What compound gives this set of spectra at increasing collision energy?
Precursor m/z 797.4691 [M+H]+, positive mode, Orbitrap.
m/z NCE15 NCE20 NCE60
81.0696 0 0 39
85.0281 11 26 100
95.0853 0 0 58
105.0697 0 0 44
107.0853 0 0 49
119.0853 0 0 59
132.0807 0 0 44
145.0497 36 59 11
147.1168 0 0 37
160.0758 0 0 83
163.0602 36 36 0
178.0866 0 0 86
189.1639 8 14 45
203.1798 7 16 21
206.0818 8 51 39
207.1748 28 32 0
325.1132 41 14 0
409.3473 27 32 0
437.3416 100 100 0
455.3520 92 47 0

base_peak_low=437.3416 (C30H45O2+); base_peak_high=85.0281 (C4H5O2+)
{"fragments": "455.3520 C30H47O3+; 437.3416 C30H45O2+; 409.3473 C29H45O+; 325.1132 C12H21O10+; 207.1748 C14H23O+; 203.1798 C15H23+; 189.1639 C14H21+; 163.0602 C6H11O5+", "formula": "C42H68O14", "smiles": "CC1(C)CCC2(C(=O)O)CCC3(C)C(=CCC4C5(C)CCC(OC6OC(CO)C(O)C(O)C6OC6OC(CO)C(O)C(O)C6O)C(C)(CO)C5CCC43C)C2C1", "name": "(3beta,5xi,9xi)-3-{[2-O-(beta-D-Glucopyranosyl)-beta-D-glucopyranosyl]oxy}-23-hydroxyolean-12-en-28-oic acid"}
